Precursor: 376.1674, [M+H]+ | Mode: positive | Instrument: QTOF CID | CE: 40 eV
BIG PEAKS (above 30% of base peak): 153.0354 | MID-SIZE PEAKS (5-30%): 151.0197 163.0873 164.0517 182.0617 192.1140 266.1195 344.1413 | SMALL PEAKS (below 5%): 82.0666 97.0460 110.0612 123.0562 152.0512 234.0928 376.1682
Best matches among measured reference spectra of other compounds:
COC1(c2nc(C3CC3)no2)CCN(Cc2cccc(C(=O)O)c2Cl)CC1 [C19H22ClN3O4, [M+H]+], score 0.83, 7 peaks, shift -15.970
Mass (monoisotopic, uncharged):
375.1594
Formula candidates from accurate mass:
C19H22FN3O4 (+1.8 ppm), C11H26FN5O6S (+3.6 ppm), C18H25F3NO2P (+7.0 ppm); 83 CHNOPSFCl formulas within 10 ppm
Formula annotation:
C19H22FN3O4
What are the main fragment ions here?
344.1413 C18H19FN3O3+; 266.1195 C14H17FNO3+; 182.0617 C9H9FNO2+; 164.0517 C9H7FNO+; 153.0354 C8H6FO2+; 151.0197 C8H4FO2+; 97.0460 C6H6F+
Top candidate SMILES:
COC1(c2nc(C3CC3)no2)CCN(Cc2ccc(F)cc2C(=O)O)CC1
